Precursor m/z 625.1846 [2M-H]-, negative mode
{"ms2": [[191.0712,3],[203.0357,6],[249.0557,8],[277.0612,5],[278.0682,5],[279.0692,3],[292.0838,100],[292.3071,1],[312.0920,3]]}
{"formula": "C15H12FN5O2", "smiles": "COc1ncccc1C(=O)Nc1cc(-c2nc[nH]n2)ccc1F", "instrument": "Bruker timsTOF Pro 2", "collision_energy": "60 eV", "ccs": "229.9"}
